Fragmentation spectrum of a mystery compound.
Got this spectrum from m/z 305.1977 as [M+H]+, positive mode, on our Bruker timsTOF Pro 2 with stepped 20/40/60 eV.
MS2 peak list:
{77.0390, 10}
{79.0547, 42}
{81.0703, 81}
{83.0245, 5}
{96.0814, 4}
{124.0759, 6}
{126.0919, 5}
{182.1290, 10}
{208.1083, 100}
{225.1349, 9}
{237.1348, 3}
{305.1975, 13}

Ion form [M+H]+; neutral M computed as 305.1977 - 1.0073 = 304.1904.
formula_candidates=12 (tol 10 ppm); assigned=C16H24N4O2; error=+1.6 ppm; rdbe=7
Explaining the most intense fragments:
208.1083 C10H14N3O2+, loss of C6H11N
182.1290 C9H16N3O+, loss of C7H9NO
81.0703 C6H9+, loss of C10H16N4O2
79.0547 C6H7+, loss of C10H18N4O2
77.0390 C6H5+, loss of C10H20N4O2
Candidate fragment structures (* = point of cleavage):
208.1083 *C(=O)N1CCCC(Cc2nc(C)no2)C1
182.1290 *N1CCCC(Cc2nc(C)no2)C1
81.0703 *CC=CC1CC1
79.0547 *CC=CC1CC1
The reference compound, Cc1noc(CC2CCCN(C(=O)NCC=CC3CC3)C2)n1, has the formula C16H24N4O2.
